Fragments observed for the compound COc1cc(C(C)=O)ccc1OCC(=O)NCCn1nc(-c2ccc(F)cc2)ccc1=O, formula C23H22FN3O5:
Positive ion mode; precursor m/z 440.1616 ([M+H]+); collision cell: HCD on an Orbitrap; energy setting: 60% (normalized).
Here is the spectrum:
Ion m/z & abundance [%] & Annotation \\
43.0177 & 6 & C2H3O+ \\
44.0493 & 3 & C2H6N+ \\
57.0571 & 2 & C3H7N+ \\
85.0519 & 71 & C4H7NO+ \\
109.0644 & 3 & C7H9O+ \\
137.0595 & 16 & C8H9O2+ \\
147.0439 & 3 & C9H7O2+ \\
148.0553 & 3 &  \\
151.0751 & 3 & C9H11O2+ \\
172.0558 & 3 &  \\
176.0506 & 4 &  \\
179.0702 & 16 & C10H11O3+ \\
189.0821 & 7 & C11H10FN2+ \\
191.0614 & 15 & C10H8FN2O+ \\
208.0970 & 9 & C11H14NO3+ \\
217.0773 & 100 & C12H10FN2O+ \\
